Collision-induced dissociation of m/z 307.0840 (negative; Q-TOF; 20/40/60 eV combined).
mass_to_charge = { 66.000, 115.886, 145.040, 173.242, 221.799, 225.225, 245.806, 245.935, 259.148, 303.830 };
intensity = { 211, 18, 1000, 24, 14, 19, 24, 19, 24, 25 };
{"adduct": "[M-H]-", "formula": "C16H12N4O3", "fragments": "145.040 C8H5N2O-; 66.000 C3NO-", "groups": "amide; benzene ring; pyridine", "smiles": "NC(=O)c1ccc(NC(=O)c2cc(-c3cccnc3)on2)cc1"}
